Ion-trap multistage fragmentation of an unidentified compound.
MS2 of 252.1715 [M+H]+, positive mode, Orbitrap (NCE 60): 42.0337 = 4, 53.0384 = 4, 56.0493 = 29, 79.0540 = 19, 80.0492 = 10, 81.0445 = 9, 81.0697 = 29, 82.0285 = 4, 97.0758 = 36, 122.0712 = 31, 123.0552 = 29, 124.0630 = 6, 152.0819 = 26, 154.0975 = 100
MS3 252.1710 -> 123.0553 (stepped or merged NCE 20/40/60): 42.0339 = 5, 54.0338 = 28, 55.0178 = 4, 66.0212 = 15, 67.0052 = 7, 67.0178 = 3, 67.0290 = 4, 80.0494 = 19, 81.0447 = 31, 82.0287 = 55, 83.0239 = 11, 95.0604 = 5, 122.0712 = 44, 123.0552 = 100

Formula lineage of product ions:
C13H22N3O2+ -(C7H15NO)-> C6H7N2O+
formula	C13H21N3O2
smiles	COc1nc(C)cc(N(C)CC2(O)CCCC2)n1
